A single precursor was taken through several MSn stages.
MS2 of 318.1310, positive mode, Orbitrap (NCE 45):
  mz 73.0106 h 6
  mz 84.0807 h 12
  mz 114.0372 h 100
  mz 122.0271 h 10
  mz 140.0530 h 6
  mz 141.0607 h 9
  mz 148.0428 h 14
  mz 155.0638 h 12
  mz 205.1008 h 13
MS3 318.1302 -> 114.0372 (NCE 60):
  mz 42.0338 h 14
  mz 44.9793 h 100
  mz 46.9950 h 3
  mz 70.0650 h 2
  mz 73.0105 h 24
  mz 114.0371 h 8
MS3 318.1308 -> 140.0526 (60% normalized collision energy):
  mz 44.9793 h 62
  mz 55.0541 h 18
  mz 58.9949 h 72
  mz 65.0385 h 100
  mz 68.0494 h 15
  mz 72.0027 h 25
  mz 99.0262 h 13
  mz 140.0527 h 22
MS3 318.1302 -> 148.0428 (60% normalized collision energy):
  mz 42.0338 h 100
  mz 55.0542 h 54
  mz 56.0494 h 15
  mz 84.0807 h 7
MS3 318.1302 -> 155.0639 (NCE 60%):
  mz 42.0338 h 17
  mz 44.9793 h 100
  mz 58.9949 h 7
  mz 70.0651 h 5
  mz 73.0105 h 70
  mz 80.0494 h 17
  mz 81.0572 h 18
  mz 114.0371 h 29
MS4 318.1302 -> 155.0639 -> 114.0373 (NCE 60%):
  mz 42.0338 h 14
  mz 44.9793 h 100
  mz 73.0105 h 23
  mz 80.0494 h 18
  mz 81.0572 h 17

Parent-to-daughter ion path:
C13H24N3O2S2+ -(C8H16N2O2S)-> C5H8NS+
C13H24N3O2S2+ -(C6H14N2O2S)-> C7H10NS+
C13H24N3O2S2+ -(C8H14N2S)-> C5H10NO2S+
C13H24N3O2S2+ -(C6H13NO2S)-> C7H11N2S+ -(C2H3N)-> C5H8NS+
1. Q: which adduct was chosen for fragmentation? [M+H]+
2. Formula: C13H23N3O2S2
3. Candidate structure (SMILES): Cc1nc(C)c(C(C)N(C)S(=O)(=O)N2CCCCC2)s1
4. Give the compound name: N-[1-(2,4-dimethyl-1,3-thiazol-5-yl)ethyl]-N-methylpiperidine-1-sulfonamide
